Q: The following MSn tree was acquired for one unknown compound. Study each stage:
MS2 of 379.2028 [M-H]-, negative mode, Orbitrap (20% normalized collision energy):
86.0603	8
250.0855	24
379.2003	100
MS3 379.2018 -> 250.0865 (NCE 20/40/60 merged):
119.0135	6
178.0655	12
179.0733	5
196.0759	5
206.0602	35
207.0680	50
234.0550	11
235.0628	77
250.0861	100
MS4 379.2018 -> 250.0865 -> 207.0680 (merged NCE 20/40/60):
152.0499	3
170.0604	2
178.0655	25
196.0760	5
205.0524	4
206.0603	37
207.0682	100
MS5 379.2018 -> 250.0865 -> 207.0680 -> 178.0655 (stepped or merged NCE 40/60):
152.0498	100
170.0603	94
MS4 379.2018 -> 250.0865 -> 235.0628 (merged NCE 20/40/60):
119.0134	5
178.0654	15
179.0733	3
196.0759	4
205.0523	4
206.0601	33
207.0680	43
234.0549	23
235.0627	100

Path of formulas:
C23H27N2O3- -(C7H15NO)-> C16H12NO2- -(C2H3O)-> C14H9NO- -(CHO)-> C13H8N-
C23H27N2O3- -(C7H15NO)-> C16H12NO2- -(CH3)-> C15H9NO2-
formula	C23H28N2O3
smiles	CCOc1ccc(C(CNC(=O)C(C)C)c2c[nH]c3ccccc23)cc1OC
